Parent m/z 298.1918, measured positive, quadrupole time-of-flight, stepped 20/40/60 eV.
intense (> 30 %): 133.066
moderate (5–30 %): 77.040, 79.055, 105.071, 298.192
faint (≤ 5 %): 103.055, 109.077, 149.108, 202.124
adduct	[M+H]+
formula	C18H23N3O
precursor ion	C18H24N3O+
fragments	133.066 C9H9O+, 105.071 C8H9+, 77.040 C6H5+
diagnostic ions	77.040 = phenyl
name	4-[1-(2,4-dimethylbenzoyl)pyrrolidin-2-yl]-3,5-dimethyl-1H-pyrazole
smiles	Cc1ccc(C(=O)N2CCCC2c2c(C)n[nH]c2C)c(C)c1
